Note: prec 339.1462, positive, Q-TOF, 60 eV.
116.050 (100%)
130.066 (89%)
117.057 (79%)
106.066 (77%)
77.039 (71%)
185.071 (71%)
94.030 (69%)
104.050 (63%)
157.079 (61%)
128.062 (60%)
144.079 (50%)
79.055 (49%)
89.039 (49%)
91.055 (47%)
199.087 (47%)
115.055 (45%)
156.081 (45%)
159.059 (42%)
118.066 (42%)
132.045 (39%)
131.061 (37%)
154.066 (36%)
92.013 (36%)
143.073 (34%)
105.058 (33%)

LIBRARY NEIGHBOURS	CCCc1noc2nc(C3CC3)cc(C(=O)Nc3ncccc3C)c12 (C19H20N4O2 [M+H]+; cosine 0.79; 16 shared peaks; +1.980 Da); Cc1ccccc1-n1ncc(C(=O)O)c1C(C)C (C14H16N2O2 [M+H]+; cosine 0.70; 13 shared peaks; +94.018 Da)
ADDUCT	[M+H]+
CANDIDATE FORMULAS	C11H18N10OS (+1.0 ppm), C18H18N4O3 (+3.1 ppm), C14H22F3N2O2P (+5.4 ppm), C11H15FN10O2 (+7.6 ppm), C13H16F2N8O (-7.7 ppm); 51 CHNOPSFCl formulas within 10 ppm
FORMULA	C18H18N4O3
SMILES	CC(C)c1noc2nc(C3CC3)cc(C(=O)Nc3ncccc3O)c12
